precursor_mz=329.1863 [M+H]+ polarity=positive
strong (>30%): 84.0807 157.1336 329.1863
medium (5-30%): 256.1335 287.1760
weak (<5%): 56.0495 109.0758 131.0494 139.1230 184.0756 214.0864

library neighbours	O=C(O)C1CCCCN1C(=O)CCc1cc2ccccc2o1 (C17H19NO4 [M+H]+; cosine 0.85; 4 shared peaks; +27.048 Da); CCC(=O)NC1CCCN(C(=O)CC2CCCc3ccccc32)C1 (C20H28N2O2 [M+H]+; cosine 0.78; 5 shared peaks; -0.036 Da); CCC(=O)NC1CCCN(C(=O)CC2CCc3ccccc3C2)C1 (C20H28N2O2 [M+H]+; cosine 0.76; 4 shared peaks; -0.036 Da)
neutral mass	328.1787
formula	C19H24N2O3
rdbe	9
smiles	CC(=O)N(C)C1CCN(C(=O)CCc2cc3ccccc3o2)CC1
instrument	Orbitrap ID-X
collision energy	NCE 20
